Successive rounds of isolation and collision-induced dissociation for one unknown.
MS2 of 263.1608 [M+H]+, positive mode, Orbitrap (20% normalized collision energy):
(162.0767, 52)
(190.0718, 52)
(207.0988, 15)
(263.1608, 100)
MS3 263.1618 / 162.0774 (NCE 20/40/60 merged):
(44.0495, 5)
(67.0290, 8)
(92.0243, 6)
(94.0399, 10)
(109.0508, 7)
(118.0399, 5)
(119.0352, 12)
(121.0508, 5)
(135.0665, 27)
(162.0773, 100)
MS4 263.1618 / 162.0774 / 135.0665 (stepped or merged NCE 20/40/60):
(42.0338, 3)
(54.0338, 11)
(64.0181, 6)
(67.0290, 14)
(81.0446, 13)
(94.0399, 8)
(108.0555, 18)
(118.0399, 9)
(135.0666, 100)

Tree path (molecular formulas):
C12H19N6O+, minus C5H11NO gives C7H8N5+, minus CHN gives C6H7N4+
{"formula": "C12H18N6O", "smiles": "CC(Nc1ncnc2nc[nH]c12)C(=O)NC(C)(C)C", "name": "N-tert-butyl-2-[(7H-purin-6-yl)amino]propanamide"}
